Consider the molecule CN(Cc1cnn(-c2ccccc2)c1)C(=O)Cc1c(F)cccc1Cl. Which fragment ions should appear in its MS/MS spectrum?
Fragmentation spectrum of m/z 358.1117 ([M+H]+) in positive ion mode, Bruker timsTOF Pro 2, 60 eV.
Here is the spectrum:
LARGE: [130.0656	143.0064 [C7H5ClF+]	128.0499 [C9H6N+]	77.0386 [C6H5+]	157.0765 [C10H9N2+]	117.0575	104.0501	103.0546]
